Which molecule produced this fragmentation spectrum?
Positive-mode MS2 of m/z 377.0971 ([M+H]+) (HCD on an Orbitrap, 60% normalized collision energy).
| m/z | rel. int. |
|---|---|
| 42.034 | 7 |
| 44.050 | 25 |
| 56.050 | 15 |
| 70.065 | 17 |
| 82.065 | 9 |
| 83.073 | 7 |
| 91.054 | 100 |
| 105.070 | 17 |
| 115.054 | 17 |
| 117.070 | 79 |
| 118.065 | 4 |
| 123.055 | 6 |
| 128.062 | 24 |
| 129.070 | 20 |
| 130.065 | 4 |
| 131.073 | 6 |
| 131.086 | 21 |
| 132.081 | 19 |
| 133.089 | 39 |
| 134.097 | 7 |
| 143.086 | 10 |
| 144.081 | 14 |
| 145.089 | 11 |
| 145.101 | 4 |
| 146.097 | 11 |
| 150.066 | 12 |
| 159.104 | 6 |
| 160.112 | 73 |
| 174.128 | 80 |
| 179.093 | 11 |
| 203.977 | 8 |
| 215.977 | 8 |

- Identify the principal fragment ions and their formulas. 174.128 C12H16N+, 117.070 C9H9+, 91.054 C7H7+
- Which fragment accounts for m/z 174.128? C12H16N+
- Which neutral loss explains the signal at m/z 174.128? C5H6BrN3O
- Which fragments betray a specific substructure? 91.054 = benzyl/tropylium
- What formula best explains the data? C17H21BrN4O
- Number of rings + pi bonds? 9
- Chemical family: Phenylpiperidines
- Best-matching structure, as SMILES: CN1CC(Nc2cnn(C)c(=O)c2Br)CC(c2ccccc2)C1
